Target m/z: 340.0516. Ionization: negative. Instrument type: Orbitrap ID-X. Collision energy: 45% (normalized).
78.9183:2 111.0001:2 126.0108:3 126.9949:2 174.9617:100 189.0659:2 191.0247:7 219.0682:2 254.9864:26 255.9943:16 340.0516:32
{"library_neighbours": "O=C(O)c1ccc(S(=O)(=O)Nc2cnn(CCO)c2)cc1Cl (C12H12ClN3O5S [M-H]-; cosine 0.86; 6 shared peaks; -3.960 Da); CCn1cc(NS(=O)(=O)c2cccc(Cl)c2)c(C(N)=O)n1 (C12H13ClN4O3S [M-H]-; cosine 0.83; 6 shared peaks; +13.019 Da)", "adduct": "[M-H]-", "candidate_formulas": "C7H12F5N5O3S (+2.3 ppm), C13H16N3O4PS (-3.0 ppm), C14H16ClN3O3S (-3.6 ppm); 53 CHNOPSFCl formulas within 5 ppm", "formula": "C14H16ClN3O3S", "smiles": "O=S(=O)(Nc1cnn(C2CCOCC2)c1)c1cccc(Cl)c1"}
